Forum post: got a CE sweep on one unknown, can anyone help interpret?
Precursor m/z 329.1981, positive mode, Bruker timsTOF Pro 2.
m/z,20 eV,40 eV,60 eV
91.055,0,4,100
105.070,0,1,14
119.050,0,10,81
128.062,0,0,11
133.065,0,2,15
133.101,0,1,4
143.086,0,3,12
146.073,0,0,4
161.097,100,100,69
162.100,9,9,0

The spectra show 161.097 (C11H13O+) as the strongest signal at low energy, with 91.055 (C7H7+) taking its place at high energy.
- What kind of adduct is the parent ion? [M+H]+
- What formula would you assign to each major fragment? 161.097 C11H13O+; 143.086 C11H11+; 133.065 C9H9O+; 128.062 C10H8+; 119.050 C8H7O+; 105.070 C8H9+; 91.055 C7H7+
- Neutral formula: C18H24N4O2
- In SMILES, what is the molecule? CC1(C)Cc2cc(CN3CCC(O)(Cn4ccnn4)C3)ccc2O1
